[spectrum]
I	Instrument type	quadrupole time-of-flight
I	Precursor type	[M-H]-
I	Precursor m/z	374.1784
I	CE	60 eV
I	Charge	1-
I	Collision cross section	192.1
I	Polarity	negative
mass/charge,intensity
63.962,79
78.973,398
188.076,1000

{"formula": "C21H29NO3S", "smiles": "O=S(=O)(CC12CCC(CC1)C2)NC1c2ccccc2CC12CCOCC2"}
